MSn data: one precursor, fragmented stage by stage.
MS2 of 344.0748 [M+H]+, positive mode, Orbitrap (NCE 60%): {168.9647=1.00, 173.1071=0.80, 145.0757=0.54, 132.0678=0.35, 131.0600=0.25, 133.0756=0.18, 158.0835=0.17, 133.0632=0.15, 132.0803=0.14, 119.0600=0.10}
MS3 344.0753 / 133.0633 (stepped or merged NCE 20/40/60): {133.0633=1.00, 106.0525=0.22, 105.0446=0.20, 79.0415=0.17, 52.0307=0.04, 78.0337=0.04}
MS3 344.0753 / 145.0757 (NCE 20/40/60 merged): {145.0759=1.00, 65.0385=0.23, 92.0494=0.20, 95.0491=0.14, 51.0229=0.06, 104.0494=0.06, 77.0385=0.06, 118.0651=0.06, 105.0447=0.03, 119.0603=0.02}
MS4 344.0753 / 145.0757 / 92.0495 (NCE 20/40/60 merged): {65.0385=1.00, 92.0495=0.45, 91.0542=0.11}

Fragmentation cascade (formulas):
C17H19BrN3+, minus C8H10BrN gives C9H9N2+, minus C3H3N gives C6H6N+
1. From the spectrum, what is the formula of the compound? C17H18BrN3
2. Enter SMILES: CCCn1c(CNc2ccc(Br)cc2)nc2ccccc21
